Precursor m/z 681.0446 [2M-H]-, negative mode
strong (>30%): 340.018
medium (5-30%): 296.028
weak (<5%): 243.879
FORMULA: C14H16BrNO4
GROUPS: carboxylic acid; amide; methoxy; benzene ring; piperidine; aryl bromide
SMILES: COc1cc(Br)ccc1C(=O)N1CCCC(C(=O)O)C1
INSTRUMENT: Bruker timsTOF Pro 2
COLLISION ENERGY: 40 eV
CCS: 223.5
